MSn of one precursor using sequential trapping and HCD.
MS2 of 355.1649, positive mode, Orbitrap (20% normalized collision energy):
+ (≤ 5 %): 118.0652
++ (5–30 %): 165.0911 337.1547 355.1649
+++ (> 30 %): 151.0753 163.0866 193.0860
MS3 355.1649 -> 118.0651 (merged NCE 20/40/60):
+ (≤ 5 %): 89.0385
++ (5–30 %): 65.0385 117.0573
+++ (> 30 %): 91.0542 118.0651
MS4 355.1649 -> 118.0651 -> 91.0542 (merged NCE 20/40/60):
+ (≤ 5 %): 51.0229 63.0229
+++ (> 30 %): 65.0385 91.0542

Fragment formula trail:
C20H23N2O4+ -(C12H15NO4)-> C8H8N+ -(CHN)-> C7H7+
{"adduct": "[M+H]+", "formula": "C20H22N2O4", "smiles": "O=C1Nc2ccccc2CC1NC(=O)CCc1cccc(OC)c1OC"}
